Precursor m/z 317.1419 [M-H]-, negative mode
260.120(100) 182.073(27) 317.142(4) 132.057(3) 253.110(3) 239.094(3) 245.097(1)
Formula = C19H18N4O
Fragments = 260.120 C17H14N3-, 239.094 C13H11N4O-, 182.073 C11H8N3-, 132.057 C7H6N3-
Rdbe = 13
Smiles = CNC(=O)C1=C(C)Nc2nc3ccccc3n2C1c1ccccc1
Instrument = Orbitrap ID-X
Collision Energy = NCE 30
